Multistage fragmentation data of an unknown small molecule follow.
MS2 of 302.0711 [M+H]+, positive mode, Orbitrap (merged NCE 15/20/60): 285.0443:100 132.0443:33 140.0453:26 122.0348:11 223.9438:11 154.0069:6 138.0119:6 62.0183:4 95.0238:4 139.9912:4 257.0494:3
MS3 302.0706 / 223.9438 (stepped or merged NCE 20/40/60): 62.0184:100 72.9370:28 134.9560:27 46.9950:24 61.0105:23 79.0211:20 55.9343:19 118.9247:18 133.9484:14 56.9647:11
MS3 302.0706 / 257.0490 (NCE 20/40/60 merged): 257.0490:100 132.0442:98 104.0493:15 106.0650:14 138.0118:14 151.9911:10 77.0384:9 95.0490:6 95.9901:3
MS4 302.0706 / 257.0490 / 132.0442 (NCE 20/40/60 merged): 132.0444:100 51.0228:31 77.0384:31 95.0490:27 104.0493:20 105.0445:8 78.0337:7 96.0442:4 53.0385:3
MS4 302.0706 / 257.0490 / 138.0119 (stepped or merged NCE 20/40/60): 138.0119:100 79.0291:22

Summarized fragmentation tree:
C13H12N5O2S+, minus CH3NO gives C12H9N4OS+
formula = C13H11N5O2S
smiles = NC(=O)CSc1nc2[nH]ncc2c(=O)n1-c1ccccc1
